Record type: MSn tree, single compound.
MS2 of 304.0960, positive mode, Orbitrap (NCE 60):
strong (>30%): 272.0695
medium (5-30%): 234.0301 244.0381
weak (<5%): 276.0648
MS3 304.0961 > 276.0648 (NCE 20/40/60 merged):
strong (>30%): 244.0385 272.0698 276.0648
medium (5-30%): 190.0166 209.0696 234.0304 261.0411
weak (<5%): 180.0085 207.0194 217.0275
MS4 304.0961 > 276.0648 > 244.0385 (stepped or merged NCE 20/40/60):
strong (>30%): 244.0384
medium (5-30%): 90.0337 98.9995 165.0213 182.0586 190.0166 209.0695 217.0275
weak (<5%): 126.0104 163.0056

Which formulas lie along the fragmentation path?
C14H15ClN5O+ -(C2H4)-> C12H11ClN5O+ -(CH4O)-> C11H7ClN5+
Precursor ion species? [M+H]+. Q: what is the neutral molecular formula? C14H14ClN5O. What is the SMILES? n1cnc(Nc2cc(Cl)ccc2OC)c2ncn(CC)c12.
